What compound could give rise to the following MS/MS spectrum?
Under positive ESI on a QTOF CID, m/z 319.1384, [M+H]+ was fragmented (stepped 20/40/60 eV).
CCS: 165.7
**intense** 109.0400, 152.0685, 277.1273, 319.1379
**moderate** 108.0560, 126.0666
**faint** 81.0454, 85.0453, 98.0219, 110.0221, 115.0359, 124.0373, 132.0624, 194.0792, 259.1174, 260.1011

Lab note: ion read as [M+H]+, so M = 319.1384 - 1.0073 = 318.1311 Da.
Accurate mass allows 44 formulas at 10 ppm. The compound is C13H17F3N4O2 (+2.4 ppm, 6 rings plus double bonds).
Explaining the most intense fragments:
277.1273 C11H16F3N4O+, loss of ketene (C2H2O)
152.0685 C6H9F3N+, loss of C7H9N3O2
126.0666 C5H8N3O+, loss of C8H10F3NO
109.0400 C5H5N2O+, loss of C8H13F3N2O
108.0560 C5H6N3+, loss of C8H12F3NO2
Everything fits CC(=O)N1CC(NC(=O)c2cn(C)cn2)CCC1C(F)(F)F, a C13H17F3N4O2 molecule.
